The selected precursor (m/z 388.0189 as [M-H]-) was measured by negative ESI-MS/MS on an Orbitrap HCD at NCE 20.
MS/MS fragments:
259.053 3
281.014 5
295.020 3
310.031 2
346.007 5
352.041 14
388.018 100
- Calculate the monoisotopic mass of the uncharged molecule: 389.0271
- Formula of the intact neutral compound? C14H16ClN3O4S2
- MS2 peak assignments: 352.041 C14H14N3O4S2-, 346.007 C12H13ClN3O3S2-
- Deduced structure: s1c(NC(C)=O)nc(C)c1-c1ccc(Cl)c(S(=O)(=O)NCCO)c1
- Compound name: PIK-93
